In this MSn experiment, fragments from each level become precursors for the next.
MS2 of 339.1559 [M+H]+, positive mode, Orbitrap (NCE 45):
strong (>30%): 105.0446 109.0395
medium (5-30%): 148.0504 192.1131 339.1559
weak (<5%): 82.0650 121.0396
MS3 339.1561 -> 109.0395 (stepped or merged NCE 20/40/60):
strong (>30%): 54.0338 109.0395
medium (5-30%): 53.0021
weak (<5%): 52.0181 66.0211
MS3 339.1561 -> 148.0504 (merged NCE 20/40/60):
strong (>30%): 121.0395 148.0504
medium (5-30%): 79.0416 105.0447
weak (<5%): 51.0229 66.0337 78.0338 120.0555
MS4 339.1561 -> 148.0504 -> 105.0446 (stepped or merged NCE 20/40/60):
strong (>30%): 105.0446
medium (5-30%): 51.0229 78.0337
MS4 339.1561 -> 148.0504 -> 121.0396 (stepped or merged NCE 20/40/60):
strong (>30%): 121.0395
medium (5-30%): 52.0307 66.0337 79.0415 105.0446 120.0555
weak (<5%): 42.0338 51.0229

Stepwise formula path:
C17H19N6O2+ -(C12H14N4O)-> C5H5N2O+
C17H19N6O2+ -(C10H13N3O)-> C7H6N3O+ -(CHNO)-> C6H5N2+
C17H19N6O2+ -(C10H13N3O)-> C7H6N3O+ -(CHN)-> C6H5N2O+
Molecular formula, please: C17H18N6O2
What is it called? 4-{5-[1-(1-METHYL-1H-PYRAZOLE-5-CARBONYL)PIPERIDIN-2-YL]-1,2,4-OXADIAZOL-3-YL}PYRIDINE
Putative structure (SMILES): Cn1nccc1C(=O)N1CCCCC1c1nc(-c2ccncc2)no1
